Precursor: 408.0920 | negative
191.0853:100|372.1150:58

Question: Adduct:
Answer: [M+Cl]-
Question: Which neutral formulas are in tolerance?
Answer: C16H24ClN3O3S (-0.2 ppm), C14H17F6N3O2 (+0.3 ppm), C13H27NO7S2 (-0.8 ppm), C17H17ClFN7 (+2.1 ppm), C17H19N5O3S (+4.7 ppm); 50 CHNOPSFCl formulas within 5 ppm
Question: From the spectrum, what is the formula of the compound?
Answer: C16H24ClN3O3S
Question: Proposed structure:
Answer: CS(=O)(=O)NCC1CCCCN1C(=O)NCCc1ccc(Cl)cc1
Question: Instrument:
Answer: Orbitrap ID-X
Question: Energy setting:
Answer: 20% (normalized)
